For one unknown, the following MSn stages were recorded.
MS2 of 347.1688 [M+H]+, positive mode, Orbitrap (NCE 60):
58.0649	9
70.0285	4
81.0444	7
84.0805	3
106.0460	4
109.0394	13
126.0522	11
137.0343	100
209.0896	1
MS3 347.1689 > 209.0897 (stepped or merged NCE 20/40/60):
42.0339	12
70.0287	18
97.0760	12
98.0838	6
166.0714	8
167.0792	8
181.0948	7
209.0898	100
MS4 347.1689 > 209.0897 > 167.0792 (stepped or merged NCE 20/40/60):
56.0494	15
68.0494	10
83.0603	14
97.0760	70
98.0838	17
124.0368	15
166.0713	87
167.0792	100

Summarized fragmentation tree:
C15H22F3N4O2+ -(C7H10N2O)-> C8H12F3N2O+ -(C2H2O)-> C6H10F3N2+
Neutral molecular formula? C15H21F3N4O2. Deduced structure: N(C(=O)N1CCN(CC(F)(F)F)C(C)C1)c1cccnc1OCC.
